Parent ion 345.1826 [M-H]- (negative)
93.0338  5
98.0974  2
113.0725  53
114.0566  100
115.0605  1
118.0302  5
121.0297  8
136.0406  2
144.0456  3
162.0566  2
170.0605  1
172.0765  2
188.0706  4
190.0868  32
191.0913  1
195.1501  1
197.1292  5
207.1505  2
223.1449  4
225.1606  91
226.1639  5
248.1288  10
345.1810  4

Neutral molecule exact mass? 346.1893. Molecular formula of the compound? C19H26N2O4. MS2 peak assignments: 225.1606 C12H21N2O2-; 190.0868 C11H12NO2-; 121.0297 C7H5O2-; 114.0566 C5H8NO2-; 113.0725 C5H9N2O-. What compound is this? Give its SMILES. CCC(NC(=O)C1CCCN1C(=O)c1ccccc1O)C1CCCO1. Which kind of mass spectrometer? Bruker timsTOF Pro 2. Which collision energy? 40 eV. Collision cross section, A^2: 181.9.
